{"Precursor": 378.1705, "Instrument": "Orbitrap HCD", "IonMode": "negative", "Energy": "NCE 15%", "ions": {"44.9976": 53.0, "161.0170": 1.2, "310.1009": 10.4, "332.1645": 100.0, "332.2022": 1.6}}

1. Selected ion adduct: [M+HCOO]-
2. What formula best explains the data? C22H23NO2
3. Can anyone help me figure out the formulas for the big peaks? 332.1645 C22H22NO2-
4. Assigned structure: CC(O)(CCc1ccccc1)CNC(=O)c1cccc2ccccc12
